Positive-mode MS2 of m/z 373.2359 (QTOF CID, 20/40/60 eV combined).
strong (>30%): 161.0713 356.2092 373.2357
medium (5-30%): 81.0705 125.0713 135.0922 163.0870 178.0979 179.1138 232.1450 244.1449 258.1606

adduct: [M+H]+
neutral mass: 372.2274
candidate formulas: C19H28N6O2 (+3.4 ppm), C21H37FS2 (-9.3 ppm), C12H33N6O5P (+9.7 ppm), C17H27F3N6 (+9.9 ppm); 44 CHNOPSFCl formulas within 10 ppm
formula: C19H28N6O2
smiles: CCc1noc(C2CCC(NCC3CCn4ncc(C(N)=O)c4C3)CC2)n1
